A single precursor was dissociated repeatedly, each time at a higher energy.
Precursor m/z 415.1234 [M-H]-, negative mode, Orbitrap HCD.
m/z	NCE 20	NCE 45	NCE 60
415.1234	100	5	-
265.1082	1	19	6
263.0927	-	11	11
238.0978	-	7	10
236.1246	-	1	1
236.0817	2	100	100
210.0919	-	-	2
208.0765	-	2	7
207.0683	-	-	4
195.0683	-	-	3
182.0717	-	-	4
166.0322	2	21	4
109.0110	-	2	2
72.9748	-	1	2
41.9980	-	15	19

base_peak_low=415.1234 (C23H19N4O2S-); base_peak_high=236.0817 (C14H10N3O-)
Question: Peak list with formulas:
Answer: 265.1082 C15H13N4O-, 263.0927 C15H11N4O-, 236.0817 C14H10N3O-, 166.0322 C8H8NOS-, 41.9980 CNO-
Question: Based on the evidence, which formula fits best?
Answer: C23H20N4O2S
Question: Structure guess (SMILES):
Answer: [nH]1c(-c2ccccc2)cc2nc3c(c(=O)n12)CN(C(=O)CSc1ccccc1)CC3
Question: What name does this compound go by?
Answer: 2-phenyl-7-[2-(phenylsulfanyl)acetyl]-5,6,7,8-tetrahydropyrazolo[1,5-a]pyrido[4,3-d]pyrimidin-9(1H)-one
